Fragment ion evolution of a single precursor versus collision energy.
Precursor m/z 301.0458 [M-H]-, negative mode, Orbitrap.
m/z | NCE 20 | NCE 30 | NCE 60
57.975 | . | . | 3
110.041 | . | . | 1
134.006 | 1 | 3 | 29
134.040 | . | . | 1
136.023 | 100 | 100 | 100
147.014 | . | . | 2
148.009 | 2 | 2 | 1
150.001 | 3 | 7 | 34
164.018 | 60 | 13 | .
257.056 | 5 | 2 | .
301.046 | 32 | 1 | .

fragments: 164.018 C8H6NOS-; 150.001 C7H4NOS-; 136.023 C7H6NS-; 134.006 C7H4NS-
formula: C15H11FN2O2S
smiles: O=C(Cn1c(=O)sc2ccccc21)Nc1cccc(F)c1
